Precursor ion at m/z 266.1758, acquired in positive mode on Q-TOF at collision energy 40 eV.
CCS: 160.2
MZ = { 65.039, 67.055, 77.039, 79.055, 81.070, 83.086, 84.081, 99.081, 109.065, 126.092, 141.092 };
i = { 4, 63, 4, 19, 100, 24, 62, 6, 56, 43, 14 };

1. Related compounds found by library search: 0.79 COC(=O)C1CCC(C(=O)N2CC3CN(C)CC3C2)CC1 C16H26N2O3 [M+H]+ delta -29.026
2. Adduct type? [M+H]+
3. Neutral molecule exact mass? 265.1678
4. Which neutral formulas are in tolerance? C12H24FNO4 (-1.6 ppm), C15H23NO3 (+2.8 ppm), C13H25F2NS (+3.6 ppm), C8H20FN7O2 (+8.6 ppm), C12H27NO3S (-10.0 ppm); 9 CHNOPSFCl formulas within 10 ppm
5. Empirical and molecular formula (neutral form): C15H23NO3
6. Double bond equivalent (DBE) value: 5
7. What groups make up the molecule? ester, amide, methoxy
8. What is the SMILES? COC(=O)CC1(NC(=O)CC2C=CCC2)CCCC1
9. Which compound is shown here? methyl 2-{1-[2-(cyclopent-2-en-1-yl)acetamido]cyclopentyl}acetate
